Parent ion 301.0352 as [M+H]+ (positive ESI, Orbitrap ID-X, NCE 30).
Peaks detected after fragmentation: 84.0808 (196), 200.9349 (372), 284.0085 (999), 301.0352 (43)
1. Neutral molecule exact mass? 300.0274
2. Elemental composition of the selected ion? C12H15BrFN2O+
3. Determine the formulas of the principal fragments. 284.0085 C12H12BrFNO+, 200.9349 C7H3BrFO+, 84.0808 C5H10N+
4. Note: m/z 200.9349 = C7H3BrFO+
5. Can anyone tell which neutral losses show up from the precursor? H3N (ammonia) to 284.0085
6. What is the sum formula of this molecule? C12H14BrFN2O
7. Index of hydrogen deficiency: 6
8. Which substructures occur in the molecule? amide; primary amine; benzene ring; pyrrolidine; aryl fluoride; aryl bromide
9. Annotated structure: NCC1CCCN1C(=O)c1ccc(Br)cc1F
